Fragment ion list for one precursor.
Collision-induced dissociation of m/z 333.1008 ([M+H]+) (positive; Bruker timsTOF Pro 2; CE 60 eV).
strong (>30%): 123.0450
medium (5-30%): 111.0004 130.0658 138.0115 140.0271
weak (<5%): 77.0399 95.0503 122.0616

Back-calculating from [M+H]+, 333.1008 - 1.0073 yields a neutral mass of 332.0935 Da.
Taking C17H17ClN2O3 from the 83 candidates at 10 ppm (+2.3 ppm error, RDBE 10).
Main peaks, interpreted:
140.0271 C7H7ClN+, loss of C10H11NO3
138.0115 C7H5ClN+, loss of C10H13NO3
130.0658 C9H8N+, loss of C8H10ClNO3
123.0450 C7H7O2+, loss of C10H11ClN2O
111.0004 C6H4Cl+, loss of C11H14N2O3
77.0399 C6H5+, loss of C11H13ClN2O3; phenyl
Candidate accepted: Cc1cc(C)c(C(=O)NC2CCN(c3ccccc3Cl)C2=O)o1, C17H17ClN2O3.
